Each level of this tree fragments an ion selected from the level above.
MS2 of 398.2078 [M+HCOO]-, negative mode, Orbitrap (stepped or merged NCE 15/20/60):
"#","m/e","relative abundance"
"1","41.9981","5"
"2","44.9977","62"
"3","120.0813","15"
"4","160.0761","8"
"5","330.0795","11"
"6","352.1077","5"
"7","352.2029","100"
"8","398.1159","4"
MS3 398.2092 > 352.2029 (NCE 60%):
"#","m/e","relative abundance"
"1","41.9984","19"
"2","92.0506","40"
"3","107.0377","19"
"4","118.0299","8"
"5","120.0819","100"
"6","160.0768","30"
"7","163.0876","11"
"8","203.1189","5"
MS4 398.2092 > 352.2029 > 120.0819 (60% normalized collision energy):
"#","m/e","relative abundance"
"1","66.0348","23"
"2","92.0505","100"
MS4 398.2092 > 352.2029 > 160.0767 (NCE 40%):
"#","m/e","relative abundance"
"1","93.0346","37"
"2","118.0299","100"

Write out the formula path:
C22H28N3O4- -(CH2O2)-> C21H26N3O2- -(C13H16N2O2)-> C8H10N-
C22H28N3O4- -(CH2O2)-> C21H26N3O2- -(C11H16N2O)-> C10H10NO-
- Molecular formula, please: C21H27N3O2
- Structural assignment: COc1ccccc1N1CCC(CNC(=O)c2cc3c([nH]2)CCCC3)C1
